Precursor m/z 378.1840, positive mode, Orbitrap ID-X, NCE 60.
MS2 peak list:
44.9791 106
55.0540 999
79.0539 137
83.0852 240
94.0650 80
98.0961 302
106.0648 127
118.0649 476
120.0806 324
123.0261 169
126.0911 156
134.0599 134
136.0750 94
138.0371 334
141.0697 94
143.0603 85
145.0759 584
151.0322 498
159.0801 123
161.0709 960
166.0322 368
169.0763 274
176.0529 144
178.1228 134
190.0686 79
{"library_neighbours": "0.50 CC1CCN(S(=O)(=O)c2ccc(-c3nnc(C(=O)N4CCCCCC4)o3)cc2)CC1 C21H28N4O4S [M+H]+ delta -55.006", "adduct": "[M+H]+", "formula": "C19H27N3O3S", "fragments": "166.0322 C8H8NOS+, 161.0709 C9H9N2O+, 151.0322 C7H7N2S+, 138.0371 C7H8NS+, 120.0806 C8H10N+, 118.0649 C8H8N+, 98.0961 C6H12N+, 55.0540 C4H7+", "rdbe": "8", "smiles": "CCCCN1N=C(C(=O)N2CCCCCC2)S(=O)(=O)c2ccc(C)cc21", "name": "1-AZEPANYL(1-BUTYL-7-METHYL-4,4-DIOXIDO-1H-4,1,2-BENZOTHIADIAZIN-3-YL)METHANONE"}
